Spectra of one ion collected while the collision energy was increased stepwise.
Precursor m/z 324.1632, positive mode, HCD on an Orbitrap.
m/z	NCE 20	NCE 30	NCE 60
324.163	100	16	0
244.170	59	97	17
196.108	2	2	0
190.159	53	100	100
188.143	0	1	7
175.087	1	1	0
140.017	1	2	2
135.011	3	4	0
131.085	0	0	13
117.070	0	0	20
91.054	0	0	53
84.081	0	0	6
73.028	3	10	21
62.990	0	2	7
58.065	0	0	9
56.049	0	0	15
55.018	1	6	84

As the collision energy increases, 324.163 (C17H26NO3S+) gives way to 190.159 (C13H20N+) as the dominant ion.
Q: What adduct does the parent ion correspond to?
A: [M+H]+
Q: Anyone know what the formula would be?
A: C17H25NO3S
Q: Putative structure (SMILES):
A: CS(=O)(=O)CCC(=O)N1CCC(CCc2ccccc2)CC1
